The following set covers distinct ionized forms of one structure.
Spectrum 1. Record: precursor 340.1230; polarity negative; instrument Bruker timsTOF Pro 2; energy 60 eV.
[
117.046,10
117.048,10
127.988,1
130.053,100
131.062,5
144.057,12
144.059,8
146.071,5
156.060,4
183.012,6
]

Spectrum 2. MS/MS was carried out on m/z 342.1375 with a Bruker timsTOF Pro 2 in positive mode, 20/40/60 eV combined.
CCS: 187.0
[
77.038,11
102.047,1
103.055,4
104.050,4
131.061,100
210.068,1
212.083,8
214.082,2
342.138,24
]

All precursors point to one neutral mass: 341.1303 from 340.1230 as [M-H]-; 341.1302 from 342.1375 as [M+H]+.
Neutral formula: C19H20ClN3O
Product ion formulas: from the [M-H]- precursor, 146.071 C8H8N3-, 144.057 C8H6N3-, 131.062 C8H7N2-, 130.053 C8H6N2-, 117.046 C7H5N2-
Structure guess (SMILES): OCC1CN(Cc2ccc3cn[nH]c3c2)CC1c1ccc(Cl)cc1
